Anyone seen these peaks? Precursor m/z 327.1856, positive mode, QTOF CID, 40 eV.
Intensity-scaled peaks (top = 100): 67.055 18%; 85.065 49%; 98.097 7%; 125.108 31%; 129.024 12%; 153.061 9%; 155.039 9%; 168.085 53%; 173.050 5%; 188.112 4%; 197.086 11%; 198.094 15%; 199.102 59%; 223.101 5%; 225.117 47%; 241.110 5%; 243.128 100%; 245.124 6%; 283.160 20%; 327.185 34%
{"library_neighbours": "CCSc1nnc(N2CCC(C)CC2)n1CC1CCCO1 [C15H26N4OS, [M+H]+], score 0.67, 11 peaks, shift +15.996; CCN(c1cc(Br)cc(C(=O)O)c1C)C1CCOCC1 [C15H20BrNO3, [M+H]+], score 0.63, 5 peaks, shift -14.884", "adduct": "[M+H]+", "formula": "C15H26N4O2S", "rdbe": "5", "groups": "alcohol, thioether, piperidine", "smiles": "CC1CCN(c2nnc(SCCO)n2CC2CCCO2)CC1", "name": "2-{[5-(4-methylpiperidin-1-yl)-4-[(oxolan-2-yl)methyl]-4H-1,2,4-triazol-3-yl]sulfanyl}ethan-1-ol"}
